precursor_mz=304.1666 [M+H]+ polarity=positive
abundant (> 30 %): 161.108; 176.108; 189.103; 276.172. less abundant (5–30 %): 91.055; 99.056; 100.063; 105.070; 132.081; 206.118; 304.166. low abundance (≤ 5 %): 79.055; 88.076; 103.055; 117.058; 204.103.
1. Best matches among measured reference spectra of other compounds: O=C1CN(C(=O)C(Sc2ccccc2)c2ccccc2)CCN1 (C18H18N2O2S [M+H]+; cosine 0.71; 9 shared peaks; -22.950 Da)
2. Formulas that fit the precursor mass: C16H21N3O3 (+3.4 ppm), C14H18FN7 (-4.8 ppm), C11H22ClN7O (+6.2 ppm), C21H21NO (-9.9 ppm); 22 CHNOPSFCl formulas within 10 ppm
3. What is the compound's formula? C16H21N3O3
4. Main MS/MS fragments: 276.172 C15H22N3O2+, 189.103 C11H13N2O+, 176.108 C11H14NO+
5. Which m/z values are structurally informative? 91.055 = benzyl/tropylium
6. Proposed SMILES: O=C1CN(C(C(=O)N2CCOCC2)c2ccccc2)CCN1
7. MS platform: Bruker timsTOF Pro 2
8. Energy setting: stepped 20/40/60 eV
9. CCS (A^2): 171.4
